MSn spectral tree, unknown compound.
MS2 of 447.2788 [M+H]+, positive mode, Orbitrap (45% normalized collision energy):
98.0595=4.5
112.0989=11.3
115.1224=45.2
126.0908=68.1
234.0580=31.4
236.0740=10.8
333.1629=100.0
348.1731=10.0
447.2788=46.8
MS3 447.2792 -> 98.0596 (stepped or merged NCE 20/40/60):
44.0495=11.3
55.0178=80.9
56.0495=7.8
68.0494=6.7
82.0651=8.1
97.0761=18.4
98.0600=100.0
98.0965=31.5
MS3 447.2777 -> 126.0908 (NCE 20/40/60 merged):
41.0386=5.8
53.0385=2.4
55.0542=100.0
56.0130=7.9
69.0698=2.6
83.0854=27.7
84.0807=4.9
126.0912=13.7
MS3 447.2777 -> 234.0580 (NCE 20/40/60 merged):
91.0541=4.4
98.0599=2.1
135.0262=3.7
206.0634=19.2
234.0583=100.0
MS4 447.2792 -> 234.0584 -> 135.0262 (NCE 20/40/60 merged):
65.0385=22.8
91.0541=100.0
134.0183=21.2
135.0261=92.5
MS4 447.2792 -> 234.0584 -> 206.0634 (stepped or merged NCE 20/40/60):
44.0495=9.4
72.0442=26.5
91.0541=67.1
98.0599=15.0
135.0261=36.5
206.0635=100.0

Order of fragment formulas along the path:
C24H39N4O2S+ -(C19H31N3OS)-> C5H8NO+
C24H39N4O2S+ -(C17H27N3OS)-> C7H12NO+
C24H39N4O2S+ -(C12H27N3)-> C12H12NO2S+ -(C4H5NO2)-> C8H7S+
C24H39N4O2S+ -(C12H27N3)-> C12H12NO2S+ -(CO)-> C11H12NOS+
{"formula": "C24H38N4O2S", "smiles": "C(CNC(=O)C1CCc2sc(C(=O)N3CCC(C)CC3)cc2C1)N1CCN(CC)CC1"}
